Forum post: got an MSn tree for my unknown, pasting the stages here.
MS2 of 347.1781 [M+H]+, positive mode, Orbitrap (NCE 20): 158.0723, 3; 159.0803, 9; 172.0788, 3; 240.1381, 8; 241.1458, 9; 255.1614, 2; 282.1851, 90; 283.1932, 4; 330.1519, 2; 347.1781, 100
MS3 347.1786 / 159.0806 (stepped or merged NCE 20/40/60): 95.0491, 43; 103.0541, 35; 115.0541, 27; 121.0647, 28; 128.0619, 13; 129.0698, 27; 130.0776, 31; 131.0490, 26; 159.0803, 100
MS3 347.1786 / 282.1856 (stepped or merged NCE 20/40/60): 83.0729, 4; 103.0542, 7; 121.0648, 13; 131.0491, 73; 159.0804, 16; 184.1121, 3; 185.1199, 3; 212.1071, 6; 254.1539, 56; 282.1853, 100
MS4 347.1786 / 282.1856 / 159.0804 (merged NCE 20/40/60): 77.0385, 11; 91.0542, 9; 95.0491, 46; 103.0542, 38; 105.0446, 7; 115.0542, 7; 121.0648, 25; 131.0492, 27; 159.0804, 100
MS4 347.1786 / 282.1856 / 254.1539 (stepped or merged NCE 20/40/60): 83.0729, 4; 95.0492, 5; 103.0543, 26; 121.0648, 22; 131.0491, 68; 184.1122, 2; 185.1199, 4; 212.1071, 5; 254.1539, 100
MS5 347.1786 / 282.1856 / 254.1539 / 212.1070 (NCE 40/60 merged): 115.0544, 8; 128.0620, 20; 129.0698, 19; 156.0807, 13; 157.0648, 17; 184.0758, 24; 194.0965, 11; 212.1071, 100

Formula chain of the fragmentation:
C19H27N2O2S+, minus C8H16N2OS gives C11H11O+
C19H27N2O2S+, minus H3NOS gives C19H24NO+, minus C8H13N gives C11H11O+
C19H27N2O2S+, minus H3NOS gives C19H24NO+, minus C2H4 gives C17H20NO+, minus C3H6 gives C14H14NO+
Formula: C19H26N2O2S
Smiles: N=S1(=O)CCCC2(CCCN2C(=O)c2cccc(C3CCC3)c2)C1
